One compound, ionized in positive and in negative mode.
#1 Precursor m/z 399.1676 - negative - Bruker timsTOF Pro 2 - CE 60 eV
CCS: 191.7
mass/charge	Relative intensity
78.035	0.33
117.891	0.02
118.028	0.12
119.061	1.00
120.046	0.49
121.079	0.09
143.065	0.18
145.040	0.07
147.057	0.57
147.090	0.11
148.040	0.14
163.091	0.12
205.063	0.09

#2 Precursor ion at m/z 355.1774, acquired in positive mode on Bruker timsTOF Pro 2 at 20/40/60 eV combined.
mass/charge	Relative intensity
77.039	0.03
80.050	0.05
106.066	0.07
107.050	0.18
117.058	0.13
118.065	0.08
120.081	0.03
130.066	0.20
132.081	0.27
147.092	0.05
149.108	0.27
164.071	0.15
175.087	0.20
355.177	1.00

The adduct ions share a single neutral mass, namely 354.1694 from 399.1676 as [M+HCOO]-; 354.1701 from 355.1774 as [M+H]+.
formula: C19H22N4O3
fragments: from the [M+HCOO]- precursor, 148.040 C8H6NO2-; 147.057 C8H7N2O-; 120.046 C7H6NO-; 119.061 C7H7N2-; 78.035 C5H4N-
smiles: NC(=O)COc1cccc(CNC(=O)N2CCCC2c2cccnc2)c1
